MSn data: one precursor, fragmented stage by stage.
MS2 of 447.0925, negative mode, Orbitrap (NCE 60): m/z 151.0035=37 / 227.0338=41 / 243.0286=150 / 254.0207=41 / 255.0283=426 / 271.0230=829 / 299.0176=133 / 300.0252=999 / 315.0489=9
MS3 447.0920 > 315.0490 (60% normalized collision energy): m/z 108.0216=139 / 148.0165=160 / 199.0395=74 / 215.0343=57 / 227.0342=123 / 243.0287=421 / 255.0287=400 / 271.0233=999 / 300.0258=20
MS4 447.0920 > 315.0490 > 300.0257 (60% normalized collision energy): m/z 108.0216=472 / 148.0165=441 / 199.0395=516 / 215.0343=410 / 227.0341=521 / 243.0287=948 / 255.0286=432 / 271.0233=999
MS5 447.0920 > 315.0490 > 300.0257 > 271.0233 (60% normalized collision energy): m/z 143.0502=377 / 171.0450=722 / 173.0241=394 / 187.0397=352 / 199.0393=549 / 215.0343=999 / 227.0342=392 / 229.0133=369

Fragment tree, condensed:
C21H19O11- -(C5H8O4)-> C16H11O7- -(CH3)-> C15H8O7- -(CHO)-> C14H7O6-
Note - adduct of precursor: [M-H]-
Elemental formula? C21H20O11
Annotated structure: COc1c(-c2ccc(O)c(OC3OCC(O)C(O)C3O)c2)oc2cc(O)cc(O)c2c1=O
Proper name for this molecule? Quercetin 3-methyl ether 3'-xyloside
